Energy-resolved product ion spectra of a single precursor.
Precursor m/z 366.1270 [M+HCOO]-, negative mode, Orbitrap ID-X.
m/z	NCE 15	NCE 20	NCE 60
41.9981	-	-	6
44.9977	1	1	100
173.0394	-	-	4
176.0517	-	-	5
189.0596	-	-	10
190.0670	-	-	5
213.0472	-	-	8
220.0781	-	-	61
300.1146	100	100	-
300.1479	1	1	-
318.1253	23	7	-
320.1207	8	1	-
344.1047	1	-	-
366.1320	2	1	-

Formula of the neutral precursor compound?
C16H17F2N3O2
Report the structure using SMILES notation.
Cn1cc(NC(=O)C2(c3ccc(F)cc3F)CCOCC2)cn1
